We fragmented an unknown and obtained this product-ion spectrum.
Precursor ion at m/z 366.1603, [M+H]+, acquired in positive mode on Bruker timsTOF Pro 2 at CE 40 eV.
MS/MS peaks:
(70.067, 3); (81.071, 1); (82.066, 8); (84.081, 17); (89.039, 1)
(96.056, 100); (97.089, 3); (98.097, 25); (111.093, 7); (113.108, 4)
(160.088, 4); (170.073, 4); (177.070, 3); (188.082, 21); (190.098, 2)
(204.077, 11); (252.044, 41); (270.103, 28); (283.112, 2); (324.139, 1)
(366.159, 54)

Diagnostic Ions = 84.081 = tetrahydropyridinium (piperidine type)
Formula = C16H23N5O3S
Smiles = Cn1ncnc1COc1ccc(S(=O)(=O)NCC2CCCNC2)cc1
